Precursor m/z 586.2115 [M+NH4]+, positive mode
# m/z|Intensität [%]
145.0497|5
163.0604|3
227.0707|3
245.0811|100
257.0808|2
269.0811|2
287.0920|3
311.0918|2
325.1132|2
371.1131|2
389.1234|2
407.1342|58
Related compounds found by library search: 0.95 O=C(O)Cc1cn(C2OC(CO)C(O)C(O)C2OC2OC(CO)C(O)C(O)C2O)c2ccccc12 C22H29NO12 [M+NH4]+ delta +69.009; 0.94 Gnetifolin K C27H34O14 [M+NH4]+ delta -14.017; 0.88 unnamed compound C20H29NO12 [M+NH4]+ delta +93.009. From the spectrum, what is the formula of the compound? C26H32O14. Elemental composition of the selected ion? C26H36NO14+. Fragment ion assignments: 407.1342 C20H23O9+; 287.0920 C16H15O5+; 245.0811 C14H13O4+; 145.0497 C6H9O4+. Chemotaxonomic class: Stilbene glycosides. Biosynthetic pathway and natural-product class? Shikimates and Phenylpropanoids / Stilbenoids. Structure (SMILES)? OCC1OC(Oc2cc(O)cc(C=Cc3ccc(OC4OC(CO)C(O)C(O)C4O)cc3O)c2)C(O)C(O)C1O. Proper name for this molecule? Mulberroside A. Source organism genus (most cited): Morus. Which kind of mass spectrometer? Orbitrap ID-X. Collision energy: 15% (normalized).
